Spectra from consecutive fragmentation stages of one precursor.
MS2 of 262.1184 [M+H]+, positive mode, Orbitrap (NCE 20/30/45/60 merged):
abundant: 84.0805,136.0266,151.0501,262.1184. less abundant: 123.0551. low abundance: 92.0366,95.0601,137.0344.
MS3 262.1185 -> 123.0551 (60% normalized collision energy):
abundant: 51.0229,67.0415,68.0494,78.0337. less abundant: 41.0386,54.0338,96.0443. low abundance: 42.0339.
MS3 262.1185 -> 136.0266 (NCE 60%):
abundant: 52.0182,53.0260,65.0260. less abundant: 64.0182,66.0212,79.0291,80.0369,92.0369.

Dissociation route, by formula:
C13H16N3O3+ -(C7H9NO2)-> C6H7N2O+
C13H16N3O3+ -(C7H12NO)-> C6H4N2O2+
{"formula": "C13H15N3O3", "smiles": "c1(N2C(=O)N3CCCC3(C)C2=O)cccnc1OC"}
